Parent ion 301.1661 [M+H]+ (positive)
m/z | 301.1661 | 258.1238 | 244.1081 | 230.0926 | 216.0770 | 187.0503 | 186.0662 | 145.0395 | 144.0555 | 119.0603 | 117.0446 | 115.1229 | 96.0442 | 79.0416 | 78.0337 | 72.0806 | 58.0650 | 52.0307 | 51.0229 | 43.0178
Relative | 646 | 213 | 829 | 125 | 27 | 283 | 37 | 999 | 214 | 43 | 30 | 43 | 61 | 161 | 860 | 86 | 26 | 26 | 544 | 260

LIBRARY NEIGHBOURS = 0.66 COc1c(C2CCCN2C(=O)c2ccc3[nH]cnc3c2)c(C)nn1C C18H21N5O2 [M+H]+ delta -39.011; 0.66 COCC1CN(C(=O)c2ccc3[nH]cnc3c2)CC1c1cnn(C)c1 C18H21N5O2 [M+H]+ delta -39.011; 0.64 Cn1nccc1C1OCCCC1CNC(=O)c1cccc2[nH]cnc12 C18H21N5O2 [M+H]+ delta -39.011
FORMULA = C16H20N4O2
FRAGMENTS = 244.1081 C13H14N3O2+; 187.0503 C10H7N2O2+; 145.0395 C8H5N2O+; 78.0337 C5H4N+; 51.0229 C4H3+
SMILES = Cc1onc(-c2cccnc2)c1C(=O)N1CCCN(C)CC1
INSTRUMENT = Orbitrap ID-X, MSn scans merged into one pseudo-MS2
COLLISION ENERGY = stepped or merged NCE 20/30/40/60
